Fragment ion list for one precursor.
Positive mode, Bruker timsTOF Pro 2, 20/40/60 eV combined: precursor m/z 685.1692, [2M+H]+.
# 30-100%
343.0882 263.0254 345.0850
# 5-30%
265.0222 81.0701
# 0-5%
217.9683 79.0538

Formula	C15H19ClN2O3S
Name	4-chloro-3-(dimethylsulfamoyl)-N-(1-methylcyclopent-3-en-1-yl)benzamide
Smiles	CN(C)S(=O)(=O)c1cc(C(=O)NC2(C)CC=CC2)ccc1Cl
